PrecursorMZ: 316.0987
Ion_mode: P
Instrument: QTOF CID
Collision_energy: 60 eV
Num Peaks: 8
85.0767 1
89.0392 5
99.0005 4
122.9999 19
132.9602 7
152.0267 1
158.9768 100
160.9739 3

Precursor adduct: [M+H]+
Formula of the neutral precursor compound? C14H19Cl2N3O
Predicted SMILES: CCNC(=O)N1CCN(Cc2ccc(Cl)c(Cl)c2)CC1
